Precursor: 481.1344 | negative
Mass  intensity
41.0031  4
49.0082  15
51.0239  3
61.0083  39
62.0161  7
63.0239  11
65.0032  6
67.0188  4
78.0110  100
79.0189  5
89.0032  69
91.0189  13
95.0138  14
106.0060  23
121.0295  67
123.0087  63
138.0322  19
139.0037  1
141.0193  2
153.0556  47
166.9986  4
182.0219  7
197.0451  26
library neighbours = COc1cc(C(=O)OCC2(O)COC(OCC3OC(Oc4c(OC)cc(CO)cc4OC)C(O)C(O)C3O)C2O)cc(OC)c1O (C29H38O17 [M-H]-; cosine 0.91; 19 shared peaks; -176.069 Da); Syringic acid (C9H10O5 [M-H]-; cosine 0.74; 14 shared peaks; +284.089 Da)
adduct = [M-H]-
neutral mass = 482.1424
formula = C22H26O12
fragments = 197.0451 C9H9O5-, 153.0556 C8H9O3-, 123.0087 C6H3O3-, 121.0295 C7H5O2-, 106.0060 C6H2O2-, 89.0032 C6HO-, 78.0110 C5H2O-, 61.0083 C5H-
smiles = COc1cc(C(=O)OCc2ccc(OC3OC(CO)C(O)C(O)C3O)c(O)c2)cc(OC)c1O
instrument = Orbitrap ID-X, MSn scans merged into one pseudo-MS2
collision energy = stepped or merged NCE 20/30/40/60
